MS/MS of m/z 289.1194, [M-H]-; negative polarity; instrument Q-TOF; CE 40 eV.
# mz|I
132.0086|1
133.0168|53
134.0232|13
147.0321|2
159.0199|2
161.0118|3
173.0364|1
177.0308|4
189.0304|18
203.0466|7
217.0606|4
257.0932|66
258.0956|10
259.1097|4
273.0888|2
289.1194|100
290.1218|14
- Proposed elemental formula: C15H18N2O4
- Which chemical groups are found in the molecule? amide, methoxy, benzene ring
- SMILES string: c12cc(C(=O)N3CCCC(OC)CC3)ccc1oc(=O)[nH]2
